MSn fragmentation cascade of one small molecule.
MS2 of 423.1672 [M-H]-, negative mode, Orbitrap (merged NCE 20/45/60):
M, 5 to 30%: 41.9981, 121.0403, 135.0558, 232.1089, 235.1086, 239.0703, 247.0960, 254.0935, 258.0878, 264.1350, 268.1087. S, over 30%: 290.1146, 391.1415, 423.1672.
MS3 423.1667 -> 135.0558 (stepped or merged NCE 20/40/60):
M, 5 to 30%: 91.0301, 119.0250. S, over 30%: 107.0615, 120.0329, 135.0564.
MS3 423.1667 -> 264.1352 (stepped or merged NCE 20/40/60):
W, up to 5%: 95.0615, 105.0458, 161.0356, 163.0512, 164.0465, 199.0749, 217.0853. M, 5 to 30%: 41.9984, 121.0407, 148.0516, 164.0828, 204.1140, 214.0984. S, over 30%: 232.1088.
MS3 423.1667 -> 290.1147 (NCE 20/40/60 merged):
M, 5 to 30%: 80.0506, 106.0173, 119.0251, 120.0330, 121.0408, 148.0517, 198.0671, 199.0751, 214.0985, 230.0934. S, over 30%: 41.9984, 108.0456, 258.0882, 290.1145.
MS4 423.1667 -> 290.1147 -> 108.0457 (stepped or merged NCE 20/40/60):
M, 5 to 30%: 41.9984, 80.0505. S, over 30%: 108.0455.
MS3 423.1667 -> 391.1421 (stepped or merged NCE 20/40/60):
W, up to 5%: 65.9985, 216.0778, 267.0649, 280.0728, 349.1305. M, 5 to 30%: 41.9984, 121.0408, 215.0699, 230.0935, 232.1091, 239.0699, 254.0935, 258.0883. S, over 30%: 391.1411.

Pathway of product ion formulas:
C22H23N4O5- -(CH4O)-> C21H19N4O4-
What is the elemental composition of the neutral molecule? C22H24N4O5
Structure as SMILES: COC(=O)C1CCN(C(=O)c2cn(C)c3c(=O)n(Cc4ccccc4)c(=O)[nH]c23)CC1
